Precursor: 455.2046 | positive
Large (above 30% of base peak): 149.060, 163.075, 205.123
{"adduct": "[M+Na]+", "candidate_formulas": "C19H35F3O5S (-0.8 ppm), C24H32O7 (+1.3 ppm), C19H33ClF4N2O2 (-3.0 ppm), C19H34Cl2N6O (-4.0 ppm); 66 CHNOPSFCl formulas within 5 ppm", "formula": "C24H32O7", "class": "Hydrolyzable tannins", "name": "Schisandrin", "smiles": "COc1cc2c(c(OC)c1OC)-c1c(cc(OC)c(OC)c1OC)CC(C)(O)C(C)C2", "reported_from": "Schisandra chinensis, Schisandra rubriflora, among others", "instrument": "Orbitrap ID-X", "collision_energy": "NCE 60"}
